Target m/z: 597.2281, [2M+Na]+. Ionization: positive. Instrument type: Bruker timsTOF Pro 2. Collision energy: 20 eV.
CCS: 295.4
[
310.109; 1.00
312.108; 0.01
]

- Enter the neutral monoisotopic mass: 287.1191
- Based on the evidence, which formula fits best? C13H21NO4S
- Parent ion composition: C26H42N2NaO8S2+
- Ring/double-bond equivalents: 4
